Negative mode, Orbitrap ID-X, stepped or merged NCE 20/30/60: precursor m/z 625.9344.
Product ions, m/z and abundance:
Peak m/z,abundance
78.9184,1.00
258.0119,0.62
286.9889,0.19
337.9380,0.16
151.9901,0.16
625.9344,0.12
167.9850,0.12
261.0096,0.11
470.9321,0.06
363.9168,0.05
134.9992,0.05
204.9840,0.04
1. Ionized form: [M-H]-
2. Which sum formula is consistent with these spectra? C24H17BrCl2FN3O5S
3. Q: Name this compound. Elsulfavirine
4. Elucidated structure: CCC(=O)NS(=O)(=O)c1ccc(NC(=O)Cc2ccc(Br)c(Oc3cc(Cl)cc(C#N)c3)c2F)c(Cl)c1
